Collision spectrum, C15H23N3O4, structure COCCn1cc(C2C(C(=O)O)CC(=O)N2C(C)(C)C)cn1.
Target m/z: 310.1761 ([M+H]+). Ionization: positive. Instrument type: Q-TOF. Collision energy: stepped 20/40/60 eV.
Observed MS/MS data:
strong (>30%): 254.1138 310.1765
medium (5-30%): 95.0609 127.0873 128.0351 208.1084 210.1232 236.1035
CCS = 177.9
